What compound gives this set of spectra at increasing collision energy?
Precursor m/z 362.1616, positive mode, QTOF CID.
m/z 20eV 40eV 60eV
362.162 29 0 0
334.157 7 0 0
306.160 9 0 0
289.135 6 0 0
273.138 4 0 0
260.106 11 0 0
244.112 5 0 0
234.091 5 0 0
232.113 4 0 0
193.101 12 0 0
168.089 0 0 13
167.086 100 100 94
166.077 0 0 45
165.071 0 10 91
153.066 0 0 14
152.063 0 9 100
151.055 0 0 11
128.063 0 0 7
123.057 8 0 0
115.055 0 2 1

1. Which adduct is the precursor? [M+H]+
2. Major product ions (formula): 167.086 C13H11+, 165.071 C13H9+
3. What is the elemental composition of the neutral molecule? C20H19N5O2
4. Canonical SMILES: NC(=O)c1cn(C2CN(C(=O)C(c3ccccc3)c3ccccc3)C2)nn1
